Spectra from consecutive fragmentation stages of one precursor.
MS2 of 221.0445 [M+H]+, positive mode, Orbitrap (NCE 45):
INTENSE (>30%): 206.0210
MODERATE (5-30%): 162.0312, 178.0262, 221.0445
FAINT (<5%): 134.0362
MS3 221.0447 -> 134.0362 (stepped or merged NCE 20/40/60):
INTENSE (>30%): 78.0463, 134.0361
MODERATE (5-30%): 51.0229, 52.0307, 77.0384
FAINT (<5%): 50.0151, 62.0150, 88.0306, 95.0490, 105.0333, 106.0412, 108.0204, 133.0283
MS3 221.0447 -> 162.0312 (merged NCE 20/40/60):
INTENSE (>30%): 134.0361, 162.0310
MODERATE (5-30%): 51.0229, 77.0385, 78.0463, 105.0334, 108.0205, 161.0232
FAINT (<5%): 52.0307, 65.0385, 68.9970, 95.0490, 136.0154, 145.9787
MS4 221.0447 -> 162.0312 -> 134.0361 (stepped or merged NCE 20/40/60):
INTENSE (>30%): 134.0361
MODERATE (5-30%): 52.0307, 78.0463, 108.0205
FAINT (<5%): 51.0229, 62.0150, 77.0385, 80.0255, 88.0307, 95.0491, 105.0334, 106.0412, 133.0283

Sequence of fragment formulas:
C11H9O5+ -(C3H3O3)-> C8H6O2+
C11H9O5+ -(C2H3O2)-> C9H6O3+ -(CO)-> C8H6O2+
1. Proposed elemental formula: C11H8O5
2. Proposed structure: c1(=O)cc(C(=O)O)oc2cccc(OC)c12
3. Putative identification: 5-METHOXY-4-OXO-4H-CHROMENE-2-CARBOXYLIC ACID
